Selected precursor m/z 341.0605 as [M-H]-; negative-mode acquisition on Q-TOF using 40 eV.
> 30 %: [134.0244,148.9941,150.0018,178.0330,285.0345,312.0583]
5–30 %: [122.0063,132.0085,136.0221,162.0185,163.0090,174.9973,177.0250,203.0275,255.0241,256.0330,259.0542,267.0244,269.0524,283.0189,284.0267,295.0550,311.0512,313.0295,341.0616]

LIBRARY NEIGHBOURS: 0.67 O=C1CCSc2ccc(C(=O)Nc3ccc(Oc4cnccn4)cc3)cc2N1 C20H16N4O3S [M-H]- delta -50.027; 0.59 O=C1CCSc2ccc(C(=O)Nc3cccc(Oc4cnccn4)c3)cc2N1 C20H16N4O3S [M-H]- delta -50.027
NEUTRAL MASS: 342.0674
CANDIDATE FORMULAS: C11H19ClF4O3S (-0.5 ppm), C17H14N2O4S (+1.0 ppm), C14H12F2N2O6 (+4.2 ppm), C22H11FO3 (-4.2 ppm), C13H10N8O2S (+8.9 ppm); 110 CHNOPSFCl formulas within 10 ppm
FORMULA: C17H14N2O4S
FRAGMENTS: 313.0295 C15H9N2O4S-, 312.0583 C16H12N2O3S-, 285.0345 C14H9N2O3S-, 284.0267 C14H8N2O3S-, 178.0330 C9H8NOS-, 150.0018 C7H4NOS-, 148.9941 C7H3NOS-, 134.0244 C7H4NO2-
SMILES: O=C1CCSc2ccc(C(=O)Nc3ccc4c(c3)OCO4)cc2N1
NAME: N-(1,3-dioxaindan-5-yl)-4-oxo-2,3,4,5-tetrahydro-1,5-benzothiazepine-7-carboxamide
